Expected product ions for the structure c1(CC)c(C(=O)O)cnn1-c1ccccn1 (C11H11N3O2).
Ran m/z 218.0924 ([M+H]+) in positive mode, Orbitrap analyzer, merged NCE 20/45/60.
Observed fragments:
below 5% at m/z 118.0649 / 119.0602 / 130.0650 / 131.0729 / 159.0791 [C9H9N3+] / 172.0507 [C9H6N3O+] / 200.0820 [C11H10N3O+].
5-30% at m/z 51.0228 / 78.0336 [C5H4N+] / 117.0571 / 146.0712 [C8H8N3+] / 174.1027 [C10H12N3+].
above 30% of base peak at m/z 96.0441 / 218.0924 [C11H12N3O2+].
